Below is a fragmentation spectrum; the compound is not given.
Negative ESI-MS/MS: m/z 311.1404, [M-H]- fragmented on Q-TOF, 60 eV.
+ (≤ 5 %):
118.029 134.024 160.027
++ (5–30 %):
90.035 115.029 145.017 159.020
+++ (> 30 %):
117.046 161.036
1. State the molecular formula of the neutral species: C18H20N2O3
2. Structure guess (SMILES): CC(C)=CC1C(C(=O)Nc2ccc3c(c2)C(=O)NC3=O)C1(C)C
